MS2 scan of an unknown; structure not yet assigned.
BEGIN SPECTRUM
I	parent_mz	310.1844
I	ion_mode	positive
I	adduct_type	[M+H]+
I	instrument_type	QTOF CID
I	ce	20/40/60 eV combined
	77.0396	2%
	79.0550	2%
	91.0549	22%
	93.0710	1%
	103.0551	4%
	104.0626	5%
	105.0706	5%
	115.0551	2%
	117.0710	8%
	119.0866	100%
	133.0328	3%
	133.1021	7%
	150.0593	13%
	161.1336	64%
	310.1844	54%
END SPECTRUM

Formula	C17H27NO2S
Groups	secondary amine, benzene ring
Smiles	c1(C(C)(C)CNC2CCCS(=O)(=O)C2)ccc(CC)cc1
